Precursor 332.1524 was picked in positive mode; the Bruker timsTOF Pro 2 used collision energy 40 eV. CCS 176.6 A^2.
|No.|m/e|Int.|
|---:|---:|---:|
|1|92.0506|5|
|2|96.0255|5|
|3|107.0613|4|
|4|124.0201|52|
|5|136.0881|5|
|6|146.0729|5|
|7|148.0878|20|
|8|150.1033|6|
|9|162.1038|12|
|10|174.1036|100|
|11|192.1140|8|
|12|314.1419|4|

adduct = [M+H]+
formula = C16H18FN5O2
fragments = 314.1419 C16H17FN5O+, 124.0201 C6H3FNO+, 96.0255 C5H3FN+
rdbe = 10
groups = amide; pyridine; aryl fluoride
smiles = O=C(NCC1CCC(c2nc(C3CC3)n[nH]2)O1)c1ccncc1F
